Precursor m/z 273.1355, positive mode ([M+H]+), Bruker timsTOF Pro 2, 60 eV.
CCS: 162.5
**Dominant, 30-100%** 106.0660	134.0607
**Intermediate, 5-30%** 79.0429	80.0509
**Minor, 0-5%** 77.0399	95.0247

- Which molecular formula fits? C14H16N4O2
- Structure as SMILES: O=C(NC1CCCOC1c1ccncc1)c1cc[nH]n1
